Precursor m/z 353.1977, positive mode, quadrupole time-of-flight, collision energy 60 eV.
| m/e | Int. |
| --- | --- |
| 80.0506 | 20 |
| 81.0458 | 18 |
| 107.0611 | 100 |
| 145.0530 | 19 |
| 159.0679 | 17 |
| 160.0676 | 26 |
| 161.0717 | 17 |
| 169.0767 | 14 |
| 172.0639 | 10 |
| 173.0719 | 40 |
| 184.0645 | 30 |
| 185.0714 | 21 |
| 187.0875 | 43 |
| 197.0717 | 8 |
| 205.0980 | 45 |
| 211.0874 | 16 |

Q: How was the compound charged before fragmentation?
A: [M+H]+
Q: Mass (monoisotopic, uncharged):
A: 352.1899
Q: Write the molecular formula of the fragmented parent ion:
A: C20H25N4O2+
Q: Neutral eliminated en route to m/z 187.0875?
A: C9H14N2O
Q: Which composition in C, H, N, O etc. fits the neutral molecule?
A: C20H24N4O2
Q: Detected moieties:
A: aniline nitrogen; benzene ring; pyridine; morpholine; pyrazole
Q: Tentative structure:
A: CCCOc1cccc2c(N3CCOC(Cn4cccn4)C3)ccnc12
